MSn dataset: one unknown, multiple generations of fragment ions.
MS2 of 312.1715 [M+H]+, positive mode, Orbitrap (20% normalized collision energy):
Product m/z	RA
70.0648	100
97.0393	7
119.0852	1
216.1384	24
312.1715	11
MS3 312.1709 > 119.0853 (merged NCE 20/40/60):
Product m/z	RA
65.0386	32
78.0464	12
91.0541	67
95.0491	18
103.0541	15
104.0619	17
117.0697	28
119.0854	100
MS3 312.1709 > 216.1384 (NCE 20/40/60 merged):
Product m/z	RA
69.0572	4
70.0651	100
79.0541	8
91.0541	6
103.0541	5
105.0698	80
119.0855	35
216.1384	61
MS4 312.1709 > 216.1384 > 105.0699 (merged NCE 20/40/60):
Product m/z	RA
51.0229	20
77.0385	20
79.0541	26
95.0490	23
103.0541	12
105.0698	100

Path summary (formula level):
C18H22N3O2+ -(C9H11N3O2)-> C9H11+
C18H22N3O2+ -(C4H4N2O)-> C14H18NO+ -(C6H9NO)-> C8H9+
FORMULA	C18H21N3O2
SMILES	Cc1cccc(CCC(=O)N2CCC(Oc3ncccn3)C2)c1
